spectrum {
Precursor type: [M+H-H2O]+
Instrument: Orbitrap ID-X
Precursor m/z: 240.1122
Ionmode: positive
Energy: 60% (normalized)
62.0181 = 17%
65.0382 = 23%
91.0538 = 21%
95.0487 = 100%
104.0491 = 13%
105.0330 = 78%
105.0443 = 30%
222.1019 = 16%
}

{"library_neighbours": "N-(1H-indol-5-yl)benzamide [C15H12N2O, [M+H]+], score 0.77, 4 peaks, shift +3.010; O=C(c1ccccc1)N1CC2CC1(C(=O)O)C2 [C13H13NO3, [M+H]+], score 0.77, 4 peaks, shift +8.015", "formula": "C14H15N3O2", "diagnostic_ions": "105.0330 = benzoyl", "name": "N-[3-(oxolan-2-yl)-1H-pyrazol-5-yl]benzamide", "smiles": "O=C(Nc1cc(C2CCCO2)n[nH]1)c1ccccc1"}
